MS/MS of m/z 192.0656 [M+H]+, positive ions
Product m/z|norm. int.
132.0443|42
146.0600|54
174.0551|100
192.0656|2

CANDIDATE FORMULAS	C10H9NO3 (+0.4 ppm), C8H11F2NS (+1.6 ppm), C5H10ClN5O (+4.9 ppm)
FORMULA	C10H9NO3
FRAGMENTS	174.0551 C10H8NO2+, 146.0600 C9H8NO+, 132.0443 C8H6NO+
RDBE	7
GROUPS	carboxylic acid; benzene ring
SMILES	O=C(O)CCc1nc2ccccc2o1
INSTRUMENT	Orbitrap ID-X
COLLISION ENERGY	30% (normalized)
